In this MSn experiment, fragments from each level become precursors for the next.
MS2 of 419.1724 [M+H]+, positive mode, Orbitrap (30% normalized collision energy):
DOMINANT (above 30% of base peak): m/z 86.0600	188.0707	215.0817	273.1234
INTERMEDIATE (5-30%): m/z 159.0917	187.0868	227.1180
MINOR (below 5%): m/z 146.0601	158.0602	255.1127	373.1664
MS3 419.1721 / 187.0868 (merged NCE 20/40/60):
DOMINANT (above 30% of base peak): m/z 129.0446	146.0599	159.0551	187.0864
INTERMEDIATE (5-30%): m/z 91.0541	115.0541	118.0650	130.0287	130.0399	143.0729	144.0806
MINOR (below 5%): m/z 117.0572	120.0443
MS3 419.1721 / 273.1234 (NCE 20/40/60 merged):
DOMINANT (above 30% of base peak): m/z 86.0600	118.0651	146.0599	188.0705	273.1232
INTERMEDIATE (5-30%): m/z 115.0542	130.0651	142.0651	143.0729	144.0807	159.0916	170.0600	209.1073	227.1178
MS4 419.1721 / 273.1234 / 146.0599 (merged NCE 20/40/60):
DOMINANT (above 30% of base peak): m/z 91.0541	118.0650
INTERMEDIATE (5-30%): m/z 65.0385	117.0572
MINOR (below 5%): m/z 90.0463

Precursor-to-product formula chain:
C23H23N4O4+, minus C12H12N2O3 gives C11H11N2O+
C23H23N4O4+, minus C8H6N2O gives C15H17N2O3+
Q: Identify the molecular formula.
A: C23H22N4O4
Q: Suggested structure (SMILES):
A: O=C(CCCn1cnc2ccccc2c1=O)NC(Cc1c[nH]c2ccccc12)C(=O)O
